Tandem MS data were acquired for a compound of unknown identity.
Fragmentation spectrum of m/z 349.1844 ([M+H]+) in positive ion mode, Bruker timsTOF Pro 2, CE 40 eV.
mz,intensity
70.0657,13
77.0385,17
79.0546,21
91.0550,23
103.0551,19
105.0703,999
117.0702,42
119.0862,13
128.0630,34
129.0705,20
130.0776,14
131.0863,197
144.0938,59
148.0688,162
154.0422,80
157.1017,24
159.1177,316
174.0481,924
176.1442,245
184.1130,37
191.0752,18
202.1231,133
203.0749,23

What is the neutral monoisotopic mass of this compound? 348.1762. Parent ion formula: C18H23F2N4O+. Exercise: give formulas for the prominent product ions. 202.1231 C13H16NO+; 174.0481 C6H6F2N3O+; 154.0422 C6H5FN3O+; 148.0688 C5H8F2N3+; 105.0703 C8H9+. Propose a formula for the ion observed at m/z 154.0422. C6H5FN3O+. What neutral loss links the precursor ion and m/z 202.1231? C5H7F2N3. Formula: C18H22F2N4O. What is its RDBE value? 9. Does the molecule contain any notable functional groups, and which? urea; benzene ring; pyrrolidine; pyrazole. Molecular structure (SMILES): Cc1ccccc1CC1CCCN1C(=O)Nc1ccn(CC(F)F)n1.
